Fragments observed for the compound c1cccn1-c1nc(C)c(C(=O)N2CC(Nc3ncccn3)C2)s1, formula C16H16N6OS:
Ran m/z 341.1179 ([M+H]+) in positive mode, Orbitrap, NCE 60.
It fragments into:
    55.054	7
    70.995	22
    96.055	10
    97.039	24
    106.040	12
    107.060	7
    108.055	20
    110.096	7
    116.070	5
    119.060	24
    120.055	11
    122.006	61
    134.071	98
    138.091	4
    152.107	6
    163.032	100
    170.118	14
    177.077	24
    184.133	16
    191.027	74
